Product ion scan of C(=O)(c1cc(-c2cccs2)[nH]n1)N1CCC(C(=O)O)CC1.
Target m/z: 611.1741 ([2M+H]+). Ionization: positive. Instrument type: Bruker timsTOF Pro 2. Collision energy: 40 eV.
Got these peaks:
strong (>30%): 306.0907
medium (5-30%): 288.0802
weak (<5%): 195.0214 130.0866 94.0659
